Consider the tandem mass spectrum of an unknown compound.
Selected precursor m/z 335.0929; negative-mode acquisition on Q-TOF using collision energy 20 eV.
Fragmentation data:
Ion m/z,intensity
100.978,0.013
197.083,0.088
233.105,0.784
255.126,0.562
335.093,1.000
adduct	[M-H]-
neutral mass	336.0989
precursor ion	C15H16ClN4O3-
fragments	255.126 C14H15N4O-, 233.105 C11H13N4O2-, 197.083 C11H9N4-
formula	C15H17ClN4O3
rdbe	9
smiles	Cc1nccc(NC2COCCC2NC(=O)c2ccoc2Cl)n1
name	2-chloro-N-[(3S,4S)-3-[(2-methylpyrimidin-4-yl)amino]oxan-4-yl]furan-3-carboxamide
